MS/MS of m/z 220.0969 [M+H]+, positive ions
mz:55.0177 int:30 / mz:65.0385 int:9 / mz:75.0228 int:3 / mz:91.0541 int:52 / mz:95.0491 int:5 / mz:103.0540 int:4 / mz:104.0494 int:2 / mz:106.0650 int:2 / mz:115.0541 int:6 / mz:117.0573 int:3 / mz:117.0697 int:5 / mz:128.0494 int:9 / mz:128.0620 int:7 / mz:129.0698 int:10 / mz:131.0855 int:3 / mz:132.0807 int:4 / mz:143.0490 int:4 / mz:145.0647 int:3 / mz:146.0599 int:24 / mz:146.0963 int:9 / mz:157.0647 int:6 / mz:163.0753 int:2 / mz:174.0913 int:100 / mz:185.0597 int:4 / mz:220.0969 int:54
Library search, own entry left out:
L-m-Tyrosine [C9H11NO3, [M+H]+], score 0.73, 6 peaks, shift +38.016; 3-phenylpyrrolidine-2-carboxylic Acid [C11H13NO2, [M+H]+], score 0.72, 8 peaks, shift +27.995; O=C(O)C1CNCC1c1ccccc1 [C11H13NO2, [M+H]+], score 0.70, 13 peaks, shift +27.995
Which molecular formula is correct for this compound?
C12H13NO3
Output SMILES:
O=C1CCC(C(=O)O)(c2ccccc2)CN1
Instrument:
Orbitrap ID-X, MSn scans merged into one pseudo-MS2
Which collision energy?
stepped or merged NCE 20/30/40/60
